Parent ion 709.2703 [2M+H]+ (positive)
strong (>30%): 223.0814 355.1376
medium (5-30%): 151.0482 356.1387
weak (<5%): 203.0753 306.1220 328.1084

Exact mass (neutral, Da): 354.1304
Elemental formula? C16H17F3N4O2
Precursor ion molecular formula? C32H35F6N8O4+
Can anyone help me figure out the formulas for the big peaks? 355.1376 C16H18F3N4O2+; 151.0482 C5H6F3N2+
What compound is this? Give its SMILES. N(C(=O)NCc1cn(C)nc1C(F)(F)F)C1c2ccccc2OC1C
Instrument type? Bruker timsTOF Pro 2
Collision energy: 20 eV
CCS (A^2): 248.4
